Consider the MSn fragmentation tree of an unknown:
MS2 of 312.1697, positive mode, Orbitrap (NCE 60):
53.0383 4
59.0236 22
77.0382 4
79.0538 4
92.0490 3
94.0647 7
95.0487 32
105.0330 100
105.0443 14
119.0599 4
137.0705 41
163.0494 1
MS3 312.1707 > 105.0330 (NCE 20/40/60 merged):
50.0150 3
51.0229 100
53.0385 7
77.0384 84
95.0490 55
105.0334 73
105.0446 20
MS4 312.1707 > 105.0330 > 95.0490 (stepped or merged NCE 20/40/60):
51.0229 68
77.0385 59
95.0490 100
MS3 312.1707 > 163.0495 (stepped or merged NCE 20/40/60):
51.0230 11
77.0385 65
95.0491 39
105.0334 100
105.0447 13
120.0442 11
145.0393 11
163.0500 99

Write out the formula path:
C18H22N3O2+ -(C11H17N3O)-> C7H5O+
C18H22N3O2+ -(C10H15N)-> C8H7N2O2+
Adduct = [M+H]+
Formula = C18H21N3O2
Smiles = c1ccc(NC(=O)NN(C(=O)c2ccccc2)C(C)(C)C)cc1
